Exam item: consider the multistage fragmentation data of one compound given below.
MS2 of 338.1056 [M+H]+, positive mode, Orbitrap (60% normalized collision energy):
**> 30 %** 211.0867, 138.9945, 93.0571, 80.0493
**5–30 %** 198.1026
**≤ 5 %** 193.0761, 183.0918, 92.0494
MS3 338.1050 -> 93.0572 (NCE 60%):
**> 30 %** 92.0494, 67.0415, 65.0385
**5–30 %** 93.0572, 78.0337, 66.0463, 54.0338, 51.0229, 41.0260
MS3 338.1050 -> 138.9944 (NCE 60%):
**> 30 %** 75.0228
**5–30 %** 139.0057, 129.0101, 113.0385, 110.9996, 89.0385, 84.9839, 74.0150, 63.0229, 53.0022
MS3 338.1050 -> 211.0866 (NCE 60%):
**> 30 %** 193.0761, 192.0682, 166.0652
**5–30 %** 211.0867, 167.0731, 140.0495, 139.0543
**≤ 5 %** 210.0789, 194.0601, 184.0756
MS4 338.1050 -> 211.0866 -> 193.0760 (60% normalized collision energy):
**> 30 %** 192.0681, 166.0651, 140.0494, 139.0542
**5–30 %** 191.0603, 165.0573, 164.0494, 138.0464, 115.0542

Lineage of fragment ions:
C19H17ClN3O+ -(C13H10ClN2O)-> C6H7N+
C19H17ClN3O+ -(C12H13N3)-> C7H4ClO+
C19H17ClN3O+ -(C6H6ClN)-> C13H11N2O+ -(H2O)-> C13H9N2+
Q: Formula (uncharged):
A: C19H16ClN3O
Q: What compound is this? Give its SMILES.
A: O=C(Nc1cccc(NCc2ccncc2)c1)c1ccccc1Cl
